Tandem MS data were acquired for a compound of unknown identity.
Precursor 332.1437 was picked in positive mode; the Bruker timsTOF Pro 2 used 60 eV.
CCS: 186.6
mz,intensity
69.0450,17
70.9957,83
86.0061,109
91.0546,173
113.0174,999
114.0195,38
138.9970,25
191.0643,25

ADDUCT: [M+H]+
FORMULA: C17H21N3O2S
SMILES: O=C(Nc1nc(Cc2ccccc2)cs1)NC1CCC(O)CC1
